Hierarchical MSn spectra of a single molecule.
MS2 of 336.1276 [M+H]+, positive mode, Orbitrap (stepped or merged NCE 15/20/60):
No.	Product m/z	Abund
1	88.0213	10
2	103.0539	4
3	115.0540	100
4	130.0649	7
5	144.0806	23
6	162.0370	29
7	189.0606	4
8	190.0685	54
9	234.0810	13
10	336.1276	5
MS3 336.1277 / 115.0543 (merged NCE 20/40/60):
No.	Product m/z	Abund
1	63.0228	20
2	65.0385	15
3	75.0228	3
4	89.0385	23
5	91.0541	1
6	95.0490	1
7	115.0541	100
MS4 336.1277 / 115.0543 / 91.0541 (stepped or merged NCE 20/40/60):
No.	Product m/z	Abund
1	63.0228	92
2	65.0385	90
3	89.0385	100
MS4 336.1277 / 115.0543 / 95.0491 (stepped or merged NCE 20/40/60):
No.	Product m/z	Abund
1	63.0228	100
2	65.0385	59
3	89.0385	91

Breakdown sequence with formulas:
C18H18N5S+, minus C9H11N5S gives C9H7+, minus C2 gives C7H7+
formula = C18H17N5S
smiles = C(#Cc1ccccc1)CNCCSc1nnnn1-c1ccccc1
